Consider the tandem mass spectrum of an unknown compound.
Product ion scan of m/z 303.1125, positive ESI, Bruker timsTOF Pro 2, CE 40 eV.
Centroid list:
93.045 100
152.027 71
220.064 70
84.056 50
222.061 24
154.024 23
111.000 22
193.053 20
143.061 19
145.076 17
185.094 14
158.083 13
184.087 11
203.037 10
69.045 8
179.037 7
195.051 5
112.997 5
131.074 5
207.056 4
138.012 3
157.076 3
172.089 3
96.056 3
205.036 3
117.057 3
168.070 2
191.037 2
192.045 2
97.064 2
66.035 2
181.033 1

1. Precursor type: [M+H]+
2. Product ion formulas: 220.064 C11H11ClN3+; 93.045 C5H5N2+; 84.056 C3H6N3+
3. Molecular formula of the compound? C14H15ClN6
4. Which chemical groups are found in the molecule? aniline nitrogen, benzene ring, pyrazole, aryl chloride
5. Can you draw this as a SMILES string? Cc1c(NCc2ncnn2C)cnn1-c1cccc(Cl)c1
